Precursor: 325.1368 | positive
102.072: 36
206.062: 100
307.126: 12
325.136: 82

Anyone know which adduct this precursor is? [M+H]+. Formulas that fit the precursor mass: C14H23F2O4P (-2.1 ppm), C16H18F2N2O3 (+3.0 ppm), C10H21ClN6O4 (-5.4 ppm), C9H15F3N8O2 (+7.8 ppm), C14H26FO3PS (-9.0 ppm); 49 CHNOPSFCl formulas within 10 ppm. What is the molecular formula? C16H18F2N2O3. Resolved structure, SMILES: O=C1CCCN1c1ccc(F)c(C(=O)N2CC(F)CC2CO)c1. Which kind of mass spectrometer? Bruker timsTOF Pro 2. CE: 20 eV. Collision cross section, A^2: 173.1.
